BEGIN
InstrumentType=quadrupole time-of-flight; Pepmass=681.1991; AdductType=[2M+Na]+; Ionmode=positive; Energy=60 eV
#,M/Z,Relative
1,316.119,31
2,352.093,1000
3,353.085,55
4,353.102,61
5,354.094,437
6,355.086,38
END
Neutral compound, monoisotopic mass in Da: 329.1043. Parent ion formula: C32H32Cl2N10NaO2+. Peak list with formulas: 352.093 C16H16ClN5NaO+. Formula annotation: C16H16ClN5O. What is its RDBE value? 11. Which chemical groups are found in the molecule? amide; aniline nitrogen; benzene ring; imidazole; pyrimidine; aryl chloride. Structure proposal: CCNC(=O)c1cc(Cl)ccc1NCc1cn2cccnc2n1.
